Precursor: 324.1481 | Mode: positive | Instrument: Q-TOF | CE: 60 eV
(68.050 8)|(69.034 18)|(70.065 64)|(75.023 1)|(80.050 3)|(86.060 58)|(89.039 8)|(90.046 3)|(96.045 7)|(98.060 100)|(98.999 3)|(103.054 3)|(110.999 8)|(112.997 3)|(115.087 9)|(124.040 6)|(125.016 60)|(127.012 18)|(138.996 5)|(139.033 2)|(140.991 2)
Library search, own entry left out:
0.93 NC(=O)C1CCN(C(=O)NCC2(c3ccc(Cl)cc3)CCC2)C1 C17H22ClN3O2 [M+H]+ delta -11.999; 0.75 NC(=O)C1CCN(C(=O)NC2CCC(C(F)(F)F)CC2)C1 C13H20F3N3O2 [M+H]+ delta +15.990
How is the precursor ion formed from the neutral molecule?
[M+H]+
Exact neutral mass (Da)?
323.1401
Candidate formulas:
C16H22ClN3O2 (+2.4 ppm), C11H23Cl2N7 (+5.0 ppm), C11H22ClF4N3O (+6.4 ppm), C10H22F4N3O2P (+7.0 ppm); 35 CHNOPSFCl formulas within 10 ppm
Provide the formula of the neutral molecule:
C16H22ClN3O2
Product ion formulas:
125.016 C7H6Cl+, 115.087 C5H11N2O+, 110.999 C6H4Cl+, 98.060 C5H8NO+, 86.060 C4H8NO+, 70.065 C4H8N+, 69.034 C4H5O+, 68.050 C4H6N+
Proposed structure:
CC(C)(CNC(=O)N1CCC(C(N)=O)C1)c1ccccc1Cl
